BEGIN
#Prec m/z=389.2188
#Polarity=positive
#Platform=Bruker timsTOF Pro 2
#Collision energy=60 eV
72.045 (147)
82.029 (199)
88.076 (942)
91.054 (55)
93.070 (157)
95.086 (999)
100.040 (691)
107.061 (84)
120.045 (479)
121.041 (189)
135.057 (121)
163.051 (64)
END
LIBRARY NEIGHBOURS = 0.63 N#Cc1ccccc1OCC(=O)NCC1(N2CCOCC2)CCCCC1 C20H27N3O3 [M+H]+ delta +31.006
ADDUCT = [M+H]+
CANDIDATE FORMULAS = C20H28N4O4 (+1.2 ppm), C16H35F2N2O2PS (-2.5 ppm), C18H33N2O5P (-3.1 ppm), C12H33ClN8O2S (-5.3 ppm); 66 CHNOPSFCl formulas within 10 ppm
FORMULA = C20H28N4O4
FRAGMENTS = 121.041 C6H5N2O+, 95.086 C7H11+, 93.070 C7H9+, 88.076 C4H10NO+, 82.029 C4H4NO+
SMILES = c1(-c2ccco2)noc(CCC(=O)NCC2(N3CCOCC3)CCCCC2)n1
